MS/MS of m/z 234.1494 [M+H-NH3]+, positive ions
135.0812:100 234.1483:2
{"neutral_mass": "250.1681", "formula": "C14H22N2O2", "precursor_ion": "C14H20NO2+", "fragments": "135.0812 C9H11O+", "smiles": "COc1ccc(CN(C)C(=O)CCCN)cc1C", "instrument": "Bruker timsTOF Pro 2", "collision_energy": "20 eV"}
